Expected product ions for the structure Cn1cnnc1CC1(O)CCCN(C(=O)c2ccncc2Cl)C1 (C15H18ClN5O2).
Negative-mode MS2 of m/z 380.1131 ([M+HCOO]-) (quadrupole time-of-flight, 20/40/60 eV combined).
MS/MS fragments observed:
| m/z | rel. int. |
| ---: | ---: |
| 201.067 | 100 |
| 237.043 | 51 |
| 380.112 | 28 |
| 145.042 | 13 |
| 334.108 | 8 |
| 81.035 | 4 |
| 318.109 | 3 |
| 334.083 | 3 |
| 199.085 | 3 |
| 158.047 | 3 |
| 202.074 | 3 |
CCS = 181.1
